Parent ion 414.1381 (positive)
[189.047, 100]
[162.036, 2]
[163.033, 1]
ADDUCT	[M+H]+
FORMULA	C22H21ClFN3O2
PRECURSOR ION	C22H22ClFN3O2+
SMILES	O=C(NCC1(c2ccc(Cl)cc2)CCOCC1)c1c[nH]nc1-c1ccccc1F
INSTRUMENT	Bruker timsTOF Pro 2
COLLISION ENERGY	40 eV
CCS	193.3
